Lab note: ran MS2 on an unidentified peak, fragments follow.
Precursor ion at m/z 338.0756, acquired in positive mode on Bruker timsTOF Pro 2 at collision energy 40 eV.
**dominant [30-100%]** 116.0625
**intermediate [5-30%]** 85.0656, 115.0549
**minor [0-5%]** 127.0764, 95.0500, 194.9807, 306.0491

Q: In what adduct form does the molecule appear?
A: [M+H]+
Q: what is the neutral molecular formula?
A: C16H20BrNO2
Q: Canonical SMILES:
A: COCCC1(C(=O)NC2CC2c2ccccc2Br)CC1
